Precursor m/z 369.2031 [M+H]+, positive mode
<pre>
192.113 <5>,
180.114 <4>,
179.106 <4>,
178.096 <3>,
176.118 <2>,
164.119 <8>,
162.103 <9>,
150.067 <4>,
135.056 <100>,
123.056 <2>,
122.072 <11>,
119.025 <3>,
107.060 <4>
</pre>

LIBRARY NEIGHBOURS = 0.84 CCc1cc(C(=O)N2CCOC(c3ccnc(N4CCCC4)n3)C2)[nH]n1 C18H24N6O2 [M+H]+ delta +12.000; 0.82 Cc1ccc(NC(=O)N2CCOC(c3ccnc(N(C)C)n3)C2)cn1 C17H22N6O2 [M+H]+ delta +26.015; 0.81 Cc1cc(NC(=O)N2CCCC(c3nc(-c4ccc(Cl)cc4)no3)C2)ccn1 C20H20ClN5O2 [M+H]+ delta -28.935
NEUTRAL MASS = 368.1961
FORMULA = C19H24N6O2
SMILES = Cc1ccc(NC(=O)N2CCOC(c3ccnc(N4CCCC4)n3)C2)cn1
INSTRUMENT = Bruker timsTOF Pro 2
COLLISION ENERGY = 60 eV
CCS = 184.8
